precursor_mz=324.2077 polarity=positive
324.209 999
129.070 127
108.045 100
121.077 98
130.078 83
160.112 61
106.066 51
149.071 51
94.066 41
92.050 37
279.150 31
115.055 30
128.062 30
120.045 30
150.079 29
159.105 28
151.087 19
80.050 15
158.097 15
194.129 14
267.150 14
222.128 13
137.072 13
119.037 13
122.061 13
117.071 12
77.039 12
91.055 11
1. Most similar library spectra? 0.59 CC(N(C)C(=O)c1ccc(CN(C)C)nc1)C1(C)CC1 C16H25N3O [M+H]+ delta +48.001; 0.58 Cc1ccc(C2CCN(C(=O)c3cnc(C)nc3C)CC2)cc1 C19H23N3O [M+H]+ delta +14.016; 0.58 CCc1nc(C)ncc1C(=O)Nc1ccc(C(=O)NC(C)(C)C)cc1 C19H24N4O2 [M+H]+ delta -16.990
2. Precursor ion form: [M+H]+
3. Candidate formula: C20H25N3O
4. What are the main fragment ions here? 160.112 C11H14N+; 130.078 C10H10+; 129.070 C10H9+; 121.077 C7H9N2+; 108.045 C6H6NO+
5. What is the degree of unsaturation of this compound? 10
6. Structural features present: amide, tertiary amine, benzene ring, pyridine
7. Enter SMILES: CN(C)Cc1ccc(C(=O)N(C)C2CCc3ccccc3C2)cn1
8. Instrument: Bruker timsTOF Pro 2
9. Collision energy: 20/40/60 eV combined
10. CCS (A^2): 190.7
